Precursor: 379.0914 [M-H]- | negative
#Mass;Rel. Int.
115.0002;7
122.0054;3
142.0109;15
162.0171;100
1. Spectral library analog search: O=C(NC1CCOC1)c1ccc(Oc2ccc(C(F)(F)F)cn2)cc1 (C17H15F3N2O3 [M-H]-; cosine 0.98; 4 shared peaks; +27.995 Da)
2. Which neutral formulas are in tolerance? C18H15F3N2O4 (+0.7 ppm), C11H22ClFN2O9 (-2.9 ppm), C10H22F2N4O5S2 (-3.4 ppm); 167 CHNOPSFCl formulas within 10 ppm
3. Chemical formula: C18H15F3N2O4
4. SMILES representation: O=C(O)C1CCCN1C(=O)c1ccc(Oc2ccc(C(F)(F)F)cn2)cc1
5. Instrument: Bruker timsTOF Pro 2
6. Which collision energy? 60 eV
7. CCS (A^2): 191.0
